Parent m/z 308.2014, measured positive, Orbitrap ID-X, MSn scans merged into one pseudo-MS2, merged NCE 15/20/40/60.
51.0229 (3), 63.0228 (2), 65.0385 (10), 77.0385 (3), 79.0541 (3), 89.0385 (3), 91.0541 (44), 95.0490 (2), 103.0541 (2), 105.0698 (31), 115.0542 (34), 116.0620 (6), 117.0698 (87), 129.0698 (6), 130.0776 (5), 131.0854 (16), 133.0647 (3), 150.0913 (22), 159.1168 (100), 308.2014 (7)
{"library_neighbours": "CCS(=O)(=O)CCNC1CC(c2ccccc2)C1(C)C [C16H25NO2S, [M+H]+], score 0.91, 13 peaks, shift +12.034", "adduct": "[M+H]+", "candidate_formulas": "C13H27ClFN5 (+0.7 ppm), C21H25NO (+1.7 ppm), C18H26FNO2 (-2.1 ppm), C11H23F2N7O (+3.0 ppm), C11H26FN7S (-4.3 ppm); 6 CHNOPSFCl formulas within 5 ppm", "formula": "C21H25NO", "fragments": "159.1168 C12H15+; 150.0913 C9H12NO+; 131.0854 C10H11+; 129.0698 C10H9+; 117.0698 C9H9+; 115.0542 C9H7+; 105.0698 C8H9+; 91.0541 C7H7+", "smiles": "CC(NC(=O)CCc1ccccc1)c1ccc2c(c1)CCCC2"}
